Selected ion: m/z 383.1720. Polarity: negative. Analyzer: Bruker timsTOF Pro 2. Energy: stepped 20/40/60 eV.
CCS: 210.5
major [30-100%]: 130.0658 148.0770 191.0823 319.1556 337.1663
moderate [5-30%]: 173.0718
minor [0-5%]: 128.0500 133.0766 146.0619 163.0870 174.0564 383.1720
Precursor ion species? [M+HCOO]-
Which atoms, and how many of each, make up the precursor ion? C20H23N4O4-
Peak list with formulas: 337.1663 C19H21N4O2-, 319.1556 C19H19N4O-, 191.0823 C10H11N2O2-, 173.0718 C10H9N2O-, 148.0770 C9H10NO-, 133.0766 C8H9N2-, 130.0658 C9H8N-
Q: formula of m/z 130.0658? C9H8N-
Determine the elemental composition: C19H22N4O2
Present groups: alcohol; urea; benzene ring; pyrimidine
Report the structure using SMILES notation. c12ccccc1C(NC(=O)NCCc1cnc(C3CC3)nc1)C(O)C2
